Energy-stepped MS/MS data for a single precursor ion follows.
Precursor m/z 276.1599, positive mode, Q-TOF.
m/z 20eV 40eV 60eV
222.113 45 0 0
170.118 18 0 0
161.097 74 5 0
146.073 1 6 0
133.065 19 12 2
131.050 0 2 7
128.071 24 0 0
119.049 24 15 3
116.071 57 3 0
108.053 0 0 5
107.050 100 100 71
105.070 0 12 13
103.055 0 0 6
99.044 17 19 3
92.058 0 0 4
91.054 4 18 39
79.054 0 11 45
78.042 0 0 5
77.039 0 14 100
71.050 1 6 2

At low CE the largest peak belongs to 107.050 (C7H7O+); by high CE, 77.039 (C6H5+) is largest.
Adduct: [M+H]+
Fragments: 222.113 C12H16NO3+; 161.097 C11H13O+; 133.065 C9H9O+; 128.071 C6H10NO2+; 119.049 C8H7O+; 116.071 C5H10NO2+; 107.050 C7H7O+; 105.070 C8H9+
Formula: C16H21NO3
Smiles: O=C(NCc1ccccc1OCC1CC1)C1CCOC1
